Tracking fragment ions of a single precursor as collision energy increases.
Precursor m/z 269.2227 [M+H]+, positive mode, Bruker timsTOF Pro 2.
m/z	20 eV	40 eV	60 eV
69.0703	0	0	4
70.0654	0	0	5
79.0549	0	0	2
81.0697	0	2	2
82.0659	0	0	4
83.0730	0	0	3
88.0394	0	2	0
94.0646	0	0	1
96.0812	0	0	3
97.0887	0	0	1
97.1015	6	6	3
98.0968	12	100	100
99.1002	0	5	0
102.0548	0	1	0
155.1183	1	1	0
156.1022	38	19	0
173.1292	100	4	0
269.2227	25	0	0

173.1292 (C8H17N2O2+) is most intense at low collision energy but is overtaken by 98.0968 (C6H12N+) at high collision energy.
Formula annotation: C15H28N2O2
Connectivity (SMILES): CC1CCCC(OCC(=O)N2CCC(N)CC2C)C1
Substance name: 1-(4-amino-2-methylpiperidin-1-yl)-2-[(3-methylcyclohexyl)oxy]ethan-1-one
